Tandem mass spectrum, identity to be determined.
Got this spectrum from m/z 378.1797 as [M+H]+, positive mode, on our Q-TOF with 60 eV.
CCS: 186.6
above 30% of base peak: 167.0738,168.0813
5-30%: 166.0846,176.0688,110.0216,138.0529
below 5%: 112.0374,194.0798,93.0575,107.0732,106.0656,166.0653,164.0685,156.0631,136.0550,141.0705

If [M+H]+ is correct, the neutral compound is 378.1797 - 1.0073 = 377.1724 Da.
formula_candidates=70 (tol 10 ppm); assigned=C20H22F3N3O; error=+2.5 ppm; rdbe=10
Product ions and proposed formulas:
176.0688 C8H9F3N+, loss of C12H14N2O
168.0813 C12H10N+, loss of C8H13F3N2O
166.0846 C7H11F3N+, loss of C13H12N2O
138.0529 C5H7F3N+, loss of C15H16N2O
110.0216 C3H3F3N+, loss of C17H20N2O
Structural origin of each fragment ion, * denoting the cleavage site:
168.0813 *C(c1ccccc1)c1ccccn1
166.0846 *C1CCN(CC(F)(F)F)CC1
The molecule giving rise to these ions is C(F)(F)(F)CN1CCC(C(=O)NC(c2ccccc2)c2ccccn2)CC1 (C20H22F3N3O).
